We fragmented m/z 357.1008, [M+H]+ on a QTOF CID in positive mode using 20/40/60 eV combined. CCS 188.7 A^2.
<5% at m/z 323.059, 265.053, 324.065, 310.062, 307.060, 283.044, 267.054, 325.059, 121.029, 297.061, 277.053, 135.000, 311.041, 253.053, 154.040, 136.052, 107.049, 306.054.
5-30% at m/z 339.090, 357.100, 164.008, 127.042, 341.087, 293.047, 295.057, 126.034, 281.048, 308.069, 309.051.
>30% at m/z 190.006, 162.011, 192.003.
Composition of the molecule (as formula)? C19H17ClN2O3. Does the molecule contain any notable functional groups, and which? amide; methoxy; benzene ring; pyridine; aryl chloride. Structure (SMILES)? COc1cc(C)c(NC(=O)c2cc(Cl)cc3cccnc23)cc1OC.
